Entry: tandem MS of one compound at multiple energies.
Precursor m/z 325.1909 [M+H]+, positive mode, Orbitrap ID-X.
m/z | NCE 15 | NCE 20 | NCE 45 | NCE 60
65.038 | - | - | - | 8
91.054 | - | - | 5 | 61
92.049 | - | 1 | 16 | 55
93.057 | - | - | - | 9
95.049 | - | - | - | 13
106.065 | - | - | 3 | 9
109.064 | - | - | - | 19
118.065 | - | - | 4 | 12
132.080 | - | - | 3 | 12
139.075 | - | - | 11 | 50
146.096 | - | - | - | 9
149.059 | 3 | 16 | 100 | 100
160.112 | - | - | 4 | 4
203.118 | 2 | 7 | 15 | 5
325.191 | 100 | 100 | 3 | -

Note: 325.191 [C20H25N2O2+] is the top peak at low CE, replaced by 149.059 [C9H9O2+] once the energy is high.
1. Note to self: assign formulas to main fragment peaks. 203.118 C12H15N2O+, 149.059 C9H9O2+, 132.080 C9H10N+, 118.065 C8H8N+, 109.064 C7H9O+, 95.049 C6H7O+, 92.049 C6H6N+, 91.054 C7H7+
2. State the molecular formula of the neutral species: C20H24N2O2
3. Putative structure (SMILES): COc1cc(C(=O)N2CCC(Cc3cccnc3)CC2)ccc1C
